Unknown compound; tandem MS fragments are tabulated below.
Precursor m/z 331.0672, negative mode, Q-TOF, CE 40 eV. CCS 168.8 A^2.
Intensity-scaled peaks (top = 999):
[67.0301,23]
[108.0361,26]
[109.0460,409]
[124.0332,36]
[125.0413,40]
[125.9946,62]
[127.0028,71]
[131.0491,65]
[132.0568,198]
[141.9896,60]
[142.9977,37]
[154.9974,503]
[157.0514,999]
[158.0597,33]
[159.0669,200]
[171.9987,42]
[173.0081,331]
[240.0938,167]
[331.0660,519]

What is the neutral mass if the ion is [M-H]-? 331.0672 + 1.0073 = 332.0745 Da.
formula_candidates=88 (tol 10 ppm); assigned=C15H13FN4O2S; error=+0.5 ppm; rdbe=11
Interpretation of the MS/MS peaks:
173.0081 C7H6FO2S-, loss of C8H6N4
159.0669 C8H7N4-, loss of C7H5FO2S
157.0514 C8H5N4-, loss of C7H7FO2S
154.9974 C7H4FOS-, loss of C8H8N4O
127.0028 C6H4FS-, loss of C9H8N4O2
125.9946 C6H3FS-, loss of C9H9N4O2
109.0460 C7H6F-, loss of C8H6N4O2S
Possible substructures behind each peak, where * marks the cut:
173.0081 *S(=O)(=O)c1ccc(F)cc1C
159.0669 *Nc1cccnc1-n1cccn1
157.0514 *Nc1cccnc1-n1cccn1
109.0460 *c1ccc(F)cc1C
All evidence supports C15H13FN4O2S with the connectivity O=S(=O)(Nc1cccnc1-n1cccn1)c1ccc(F)cc1C.
